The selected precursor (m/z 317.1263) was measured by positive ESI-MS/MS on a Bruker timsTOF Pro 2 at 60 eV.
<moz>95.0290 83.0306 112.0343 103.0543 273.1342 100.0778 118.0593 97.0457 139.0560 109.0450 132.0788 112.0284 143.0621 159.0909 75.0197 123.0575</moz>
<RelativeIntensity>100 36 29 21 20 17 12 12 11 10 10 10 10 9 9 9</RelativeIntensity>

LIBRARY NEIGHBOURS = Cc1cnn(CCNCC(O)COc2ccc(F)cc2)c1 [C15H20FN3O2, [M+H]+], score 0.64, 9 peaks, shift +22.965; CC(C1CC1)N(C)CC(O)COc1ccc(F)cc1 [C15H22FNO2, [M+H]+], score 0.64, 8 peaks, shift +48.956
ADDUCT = [M+Na]+
NEUTRAL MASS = 294.1380
FORMULA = C15H19FN2O3
FRAGMENTS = 273.1342 C14H19FN2NaO+; 109.0450 C7H6F+; 103.0543 C8H7+; 95.0290 C6H4F+
RDBE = 7
SMILES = Cc1cc(CN(C)CC(O)COc2ccc(F)cc2)no1
NAME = 1-(4-fluorophenoxy)-3-{methyl[(5-methyl-1,2-oxazol-3-yl)methyl]amino}propan-2-ol
